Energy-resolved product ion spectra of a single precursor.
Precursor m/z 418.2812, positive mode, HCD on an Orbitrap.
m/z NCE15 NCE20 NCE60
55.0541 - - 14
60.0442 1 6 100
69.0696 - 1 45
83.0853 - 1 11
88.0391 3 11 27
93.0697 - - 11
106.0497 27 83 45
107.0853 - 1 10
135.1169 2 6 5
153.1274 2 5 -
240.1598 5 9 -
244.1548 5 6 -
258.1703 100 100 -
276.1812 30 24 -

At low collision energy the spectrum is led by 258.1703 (C13H24NO4+); at high energy, 60.0442 (C2H6NO+) takes over.
{"adduct": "[M+H]+", "formula": "C21H39NO7", "smiles": "CC(C)CCCCC(CC(=O)NC(CO)C(=O)O)OC(=O)CC(O)CCC(C)C"}
